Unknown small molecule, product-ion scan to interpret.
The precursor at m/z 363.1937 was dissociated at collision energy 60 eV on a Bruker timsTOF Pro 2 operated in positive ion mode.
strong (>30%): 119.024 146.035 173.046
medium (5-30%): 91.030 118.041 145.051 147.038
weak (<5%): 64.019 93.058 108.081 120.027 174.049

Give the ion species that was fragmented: [M+H]+
Empirical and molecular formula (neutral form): C20H22N6O
Resolved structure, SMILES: Cc1cccc(NC2CCN(C(=O)c3ccc(-n4cncn4)nc3)CC2)c1
